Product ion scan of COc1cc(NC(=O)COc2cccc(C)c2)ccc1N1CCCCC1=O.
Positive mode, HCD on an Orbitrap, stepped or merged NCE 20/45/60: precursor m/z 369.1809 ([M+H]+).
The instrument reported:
strong (>30%): 369.1807 [C21H25N2O4+]
medium (5-30%): 121.0647 [C8H9O+] 163.0627 [C9H9NO2+] 203.0815 [C11H11N2O2+] 217.0973 [C12H13N2O2+] 233.1285 [C13H17N2O2+] 247.1077 [C13H15N2O3+] 261.1234 [C14H17N2O3+]
weak (<5%): 91.0541 [C7H7+] 93.0698 [C7H9+] 135.0678 [C8H9NO+] 175.0866 [C10H11N2O+] 185.0709 [C11H9N2O+] 219.1129 [C12H15N2O2+] 221.1286 [C12H17N2O2+] 325.1546 [C19H21N2O3+]
